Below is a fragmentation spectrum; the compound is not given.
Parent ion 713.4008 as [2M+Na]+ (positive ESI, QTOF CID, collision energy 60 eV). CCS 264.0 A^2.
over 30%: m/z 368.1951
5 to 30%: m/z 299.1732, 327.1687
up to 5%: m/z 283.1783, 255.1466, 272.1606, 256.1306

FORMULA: C19H27N3O3
NAME: 3-[(adamantan-1-yl)formamido]-N-(3,5-dimethyl-1,2-oxazol-4-yl)propanamide
SMILES: Cc1onc(C)c1NC(=O)CCNC(=O)C12CC3CC(CC(C3)C1)C2
